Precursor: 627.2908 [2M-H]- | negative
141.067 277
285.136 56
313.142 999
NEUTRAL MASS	314.1491
FORMULA	C15H18N6O2
PRECURSOR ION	C30H35N12O4-
FRAGMENTS	313.142 C15H17N6O2-; 285.136 C15H17N4O2-; 141.067 C6H9N2O2-
GROUPS	amide; lactam; benzene ring
SMILES	C1CCC(C(=O)NC(C)c2ccc(-c3nn[nH]n3)cc2)NC1=O
INSTRUMENT	Bruker timsTOF Pro 2
COLLISION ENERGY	40 eV
CCS	241.4
